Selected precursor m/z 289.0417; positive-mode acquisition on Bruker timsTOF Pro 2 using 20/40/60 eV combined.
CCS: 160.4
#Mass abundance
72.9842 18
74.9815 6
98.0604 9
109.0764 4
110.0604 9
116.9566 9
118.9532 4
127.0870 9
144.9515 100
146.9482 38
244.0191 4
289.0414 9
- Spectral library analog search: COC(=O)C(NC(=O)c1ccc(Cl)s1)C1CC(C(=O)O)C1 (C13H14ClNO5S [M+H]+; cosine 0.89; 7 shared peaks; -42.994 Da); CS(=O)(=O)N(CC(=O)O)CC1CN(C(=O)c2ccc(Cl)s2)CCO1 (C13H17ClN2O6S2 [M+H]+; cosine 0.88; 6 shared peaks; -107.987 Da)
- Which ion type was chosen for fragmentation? [M+H]+
- Provide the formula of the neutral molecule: C11H13ClN2O3S
- Detected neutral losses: CH3NO (formamide (or NH3 + CO)) to 244.0191
- How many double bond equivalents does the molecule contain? 6
- Suggested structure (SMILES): NC(=O)C1(O)CCN(C(=O)c2ccc(Cl)s2)CC1
